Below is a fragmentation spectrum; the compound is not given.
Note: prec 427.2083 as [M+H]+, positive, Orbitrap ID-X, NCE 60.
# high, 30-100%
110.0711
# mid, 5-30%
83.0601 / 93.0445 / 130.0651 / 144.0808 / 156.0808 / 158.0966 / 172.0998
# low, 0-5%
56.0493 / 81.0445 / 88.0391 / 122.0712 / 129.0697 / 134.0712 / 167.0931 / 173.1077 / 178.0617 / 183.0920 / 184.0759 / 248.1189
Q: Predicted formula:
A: C21H26N6O4
Q: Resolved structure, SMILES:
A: Cc1[nH]c2ccccc2c1CC(NC(=O)C(N)Cc1cnc[nH]1)C(=O)NC(C)C(=O)O
Q: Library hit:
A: His-[D-2-ME-Trp]-Ala
